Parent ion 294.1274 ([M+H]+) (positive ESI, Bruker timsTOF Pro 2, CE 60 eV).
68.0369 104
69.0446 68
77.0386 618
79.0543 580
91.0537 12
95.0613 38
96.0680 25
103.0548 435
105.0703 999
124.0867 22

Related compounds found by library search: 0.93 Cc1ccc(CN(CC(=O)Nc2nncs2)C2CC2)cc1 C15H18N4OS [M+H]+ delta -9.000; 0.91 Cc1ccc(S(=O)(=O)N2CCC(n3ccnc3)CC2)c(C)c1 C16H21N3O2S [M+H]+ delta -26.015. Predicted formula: C14H19N3O2S. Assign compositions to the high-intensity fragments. 105.0703 C8H9+; 103.0548 C8H7+; 77.0386 C6H5+. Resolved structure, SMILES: Cc1ccc(C)c(S(=O)(=O)NCCCn2ccnc2)c1.
